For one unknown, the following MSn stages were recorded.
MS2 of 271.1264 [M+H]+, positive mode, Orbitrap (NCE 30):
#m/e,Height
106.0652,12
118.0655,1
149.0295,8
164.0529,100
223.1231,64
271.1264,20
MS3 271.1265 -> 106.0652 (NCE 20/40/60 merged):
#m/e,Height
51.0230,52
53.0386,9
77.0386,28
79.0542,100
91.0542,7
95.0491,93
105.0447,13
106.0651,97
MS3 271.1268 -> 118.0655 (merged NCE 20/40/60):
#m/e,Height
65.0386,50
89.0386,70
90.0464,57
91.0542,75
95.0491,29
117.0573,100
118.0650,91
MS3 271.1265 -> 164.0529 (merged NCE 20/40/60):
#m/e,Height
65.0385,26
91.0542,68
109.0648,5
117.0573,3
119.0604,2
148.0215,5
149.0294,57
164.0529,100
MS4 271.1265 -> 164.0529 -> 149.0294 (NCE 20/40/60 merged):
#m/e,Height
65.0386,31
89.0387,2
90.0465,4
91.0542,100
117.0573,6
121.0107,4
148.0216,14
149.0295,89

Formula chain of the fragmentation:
C16H19N2S+ -(C9H11NS)-> C7H8N+
C16H19N2S+ -(C8H11NS)-> C8H8N+
C16H19N2S+ -(C7H9N)-> C9H10NS+ -(CH3)-> C8H7NS+
formula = C16H18N2S
smiles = CSC(=Nc1ccc(C)cc1)Nc1ccc(C)cc1
